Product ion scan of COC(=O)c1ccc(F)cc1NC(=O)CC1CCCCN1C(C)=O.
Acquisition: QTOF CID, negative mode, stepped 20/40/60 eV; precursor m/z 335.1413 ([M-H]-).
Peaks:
s (>30%) at m/z 293.131 [C15H18FN2O3-]	303.116 [C16H16FN2O3-]	335.141 [C17H20FN2O4-].
m (5-30%) at m/z 110.041 [C6H5FN-]	134.041 [C8H5FN-]	168.047 [C8H7FNO2-]	178.031 [C9H5FNO2-]	188.087 [C12H11FN-]	217.115 [C13H14FN2-]	259.124 [C15H16FN2O-]	261.104 [C14H14FN2O2-].
w (<5%) at m/z 93.014 [C6H2F-]	109.034 [C6H4FN-]	135.038	136.019	152.052 [C8H7FNO-].
